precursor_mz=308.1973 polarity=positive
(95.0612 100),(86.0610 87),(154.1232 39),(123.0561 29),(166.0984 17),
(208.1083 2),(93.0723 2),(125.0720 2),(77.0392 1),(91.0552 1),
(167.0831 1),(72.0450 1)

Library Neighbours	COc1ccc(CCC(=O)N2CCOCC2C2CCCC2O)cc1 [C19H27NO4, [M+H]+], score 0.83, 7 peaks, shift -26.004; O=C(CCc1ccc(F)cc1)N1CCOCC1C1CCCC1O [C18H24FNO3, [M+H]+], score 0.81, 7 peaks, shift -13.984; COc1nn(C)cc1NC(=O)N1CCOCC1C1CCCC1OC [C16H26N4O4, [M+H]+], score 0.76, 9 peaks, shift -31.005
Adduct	[M+H]+
Formula	C16H25N3O3
Precursor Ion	C16H26N3O3+
Smiles	COC1CCCC1C1COCCN1C(=O)Cc1cnn(C)c1
Instrument	Bruker timsTOF Pro 2
Collision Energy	40 eV
Ccs	170.6
